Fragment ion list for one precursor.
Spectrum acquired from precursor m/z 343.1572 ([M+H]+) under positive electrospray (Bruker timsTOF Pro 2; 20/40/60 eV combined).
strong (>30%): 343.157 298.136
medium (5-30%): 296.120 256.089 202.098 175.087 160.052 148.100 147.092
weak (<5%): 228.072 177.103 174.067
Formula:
C18H19FN4O2
Structure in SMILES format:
NC(=O)C(NC(=O)c1ccc(N2CCCC2)nc1)c1ccc(F)cc1
